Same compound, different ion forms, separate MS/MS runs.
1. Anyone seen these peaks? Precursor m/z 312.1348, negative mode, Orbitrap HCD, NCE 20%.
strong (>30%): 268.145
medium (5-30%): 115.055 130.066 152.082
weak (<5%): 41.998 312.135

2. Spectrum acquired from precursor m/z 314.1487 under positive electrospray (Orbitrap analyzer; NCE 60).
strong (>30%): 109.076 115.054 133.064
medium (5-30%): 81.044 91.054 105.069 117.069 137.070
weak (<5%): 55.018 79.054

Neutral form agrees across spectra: 313.1421 from 312.1348 as [M-H]-; 313.1414 from 314.1487 as [M+H]+.
formula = C17H19N3O3
fragments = from the [M-H]- precursor, 268.145 C16H18N3O-; 152.082 C7H10N3O-; 130.066 C9H8N-; 115.055 C9H7-; 41.998 CNO-
smiles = CCn1ccc(CC(=O)NC2CC(C(=O)O)c3ccccc32)n1
